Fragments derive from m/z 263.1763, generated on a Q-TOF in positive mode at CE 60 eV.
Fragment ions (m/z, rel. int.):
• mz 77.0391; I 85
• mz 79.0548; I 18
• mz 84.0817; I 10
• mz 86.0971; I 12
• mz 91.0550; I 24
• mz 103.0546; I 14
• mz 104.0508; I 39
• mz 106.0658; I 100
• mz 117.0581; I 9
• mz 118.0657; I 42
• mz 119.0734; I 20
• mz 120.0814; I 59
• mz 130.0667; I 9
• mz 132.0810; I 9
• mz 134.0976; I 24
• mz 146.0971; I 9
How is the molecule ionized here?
[M+H]+
Which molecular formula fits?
C15H22N2O2
What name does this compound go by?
2-(4-phenyl-1,4-diazepan-1-yl)butanoic acid
What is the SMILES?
CCC(C(=O)O)N1CCCN(c2ccccc2)CC1
